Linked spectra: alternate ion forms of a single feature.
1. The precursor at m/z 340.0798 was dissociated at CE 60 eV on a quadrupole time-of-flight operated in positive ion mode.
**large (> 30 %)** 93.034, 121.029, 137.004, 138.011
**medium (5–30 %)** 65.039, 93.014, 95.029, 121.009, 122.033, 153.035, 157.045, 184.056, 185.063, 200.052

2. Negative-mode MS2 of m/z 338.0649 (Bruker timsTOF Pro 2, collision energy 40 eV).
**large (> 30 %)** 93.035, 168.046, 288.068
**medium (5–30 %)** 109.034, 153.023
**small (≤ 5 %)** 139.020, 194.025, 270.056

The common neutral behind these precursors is 339.0725 from 340.0798 as [M+H]+, 339.0722 from 338.0649 as [M-H]-.
Question: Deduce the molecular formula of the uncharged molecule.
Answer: C16H12F3NO4
Question: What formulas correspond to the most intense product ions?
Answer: from the [M+H]+ precursor, 138.011 C7H3FO2+, 137.004 C7H2FO2+, 121.029 C7H5O2+, 121.009 C7H2FO+, 93.034 C6H5O+
Question: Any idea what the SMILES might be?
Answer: COC(=O)c1cc(NC(=O)c2ccccc2OC(F)F)ccc1F
